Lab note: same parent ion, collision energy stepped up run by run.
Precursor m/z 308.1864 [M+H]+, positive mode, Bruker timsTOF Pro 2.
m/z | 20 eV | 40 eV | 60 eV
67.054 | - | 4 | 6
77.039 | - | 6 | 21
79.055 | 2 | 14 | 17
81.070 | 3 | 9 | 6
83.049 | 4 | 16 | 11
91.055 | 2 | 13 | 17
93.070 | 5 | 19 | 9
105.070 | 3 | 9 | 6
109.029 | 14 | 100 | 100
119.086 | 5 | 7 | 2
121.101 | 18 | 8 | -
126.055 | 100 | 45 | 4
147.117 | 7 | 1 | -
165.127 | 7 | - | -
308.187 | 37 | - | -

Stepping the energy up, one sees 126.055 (C6H8NO2+) lose its lead to 109.029 (C6H5O2+).
formula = C17H25NO4
smiles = C1(CO)(C(NC(=O)c2ccc(C)o2)C2CCOCC2)CCC1
